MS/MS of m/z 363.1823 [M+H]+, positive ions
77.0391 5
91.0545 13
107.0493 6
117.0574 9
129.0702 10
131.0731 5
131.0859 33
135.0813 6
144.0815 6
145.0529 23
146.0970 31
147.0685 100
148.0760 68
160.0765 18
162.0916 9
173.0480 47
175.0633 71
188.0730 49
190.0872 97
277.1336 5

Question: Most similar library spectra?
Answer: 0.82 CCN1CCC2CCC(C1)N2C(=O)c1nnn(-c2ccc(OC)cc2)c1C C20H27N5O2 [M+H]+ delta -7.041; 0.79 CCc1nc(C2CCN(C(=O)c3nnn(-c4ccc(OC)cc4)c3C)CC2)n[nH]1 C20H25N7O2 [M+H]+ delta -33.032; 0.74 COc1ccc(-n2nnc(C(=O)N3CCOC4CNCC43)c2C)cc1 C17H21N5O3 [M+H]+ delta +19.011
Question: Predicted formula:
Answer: C21H22N4O2
Question: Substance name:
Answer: 2-[1-(4-methoxyphenyl)-5-methyl-1H-1,2,3-triazole-4-carbonyl]-3-methyl-1,2,3,4-tetrahydroisoquinoline
Question: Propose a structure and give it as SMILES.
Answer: COc1ccc(-n2nnc(C(=O)N3Cc4ccccc4CC3C)c2C)cc1
Question: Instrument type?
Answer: Bruker timsTOF Pro 2
Question: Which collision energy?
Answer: 40 eV
Question: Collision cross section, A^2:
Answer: 192.3
